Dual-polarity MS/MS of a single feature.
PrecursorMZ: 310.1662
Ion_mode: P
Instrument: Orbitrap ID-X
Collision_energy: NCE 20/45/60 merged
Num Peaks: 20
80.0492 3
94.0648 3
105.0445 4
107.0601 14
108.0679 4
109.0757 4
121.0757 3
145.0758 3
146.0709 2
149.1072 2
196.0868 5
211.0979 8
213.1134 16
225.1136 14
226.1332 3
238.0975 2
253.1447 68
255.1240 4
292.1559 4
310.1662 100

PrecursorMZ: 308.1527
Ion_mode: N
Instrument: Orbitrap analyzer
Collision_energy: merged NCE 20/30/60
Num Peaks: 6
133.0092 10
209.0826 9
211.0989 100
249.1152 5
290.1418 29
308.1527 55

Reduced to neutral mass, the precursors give 309.1589 from 310.1662 as [M+H]+, 309.1600 from 308.1527 as [M-H]-.
{"formula": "C17H19N5O", "fragments": "from the [M+H]+ precursor, 253.1447 C15H17N4+; 225.1136 C13H13N4+; 213.1134 C12H13N4+; 211.0979 C12H11N4+; 196.0868 C12H10N3+", "smiles": "CC1=NOC(CNc2nc(-c3cccnc3)nc3c2CCC3)C1"}
